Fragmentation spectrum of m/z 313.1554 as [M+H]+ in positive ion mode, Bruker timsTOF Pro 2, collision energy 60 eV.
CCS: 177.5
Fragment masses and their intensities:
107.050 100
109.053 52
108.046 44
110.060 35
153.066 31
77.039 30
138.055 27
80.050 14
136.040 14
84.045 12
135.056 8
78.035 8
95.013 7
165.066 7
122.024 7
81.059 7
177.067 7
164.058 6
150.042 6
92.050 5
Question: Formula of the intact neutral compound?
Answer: C18H20N2O3
Question: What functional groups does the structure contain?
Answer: amide; phenol; benzene ring; pyridine
Question: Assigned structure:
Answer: Cn1cc(C(=O)N(Cc2ccc(O)cc2)CC2CC2)ccc1=O
